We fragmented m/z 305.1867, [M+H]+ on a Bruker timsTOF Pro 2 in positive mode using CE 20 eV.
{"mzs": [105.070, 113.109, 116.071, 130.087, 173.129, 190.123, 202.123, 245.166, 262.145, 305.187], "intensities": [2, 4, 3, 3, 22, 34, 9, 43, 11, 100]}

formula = C17H24N2O3
smiles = O=C(O)CCN1CCCN(C(=O)CCc2ccccc2)CC1
name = 3-[4-(3-phenylpropanoyl)-1,4-diazepan-1-yl]propanoic acid
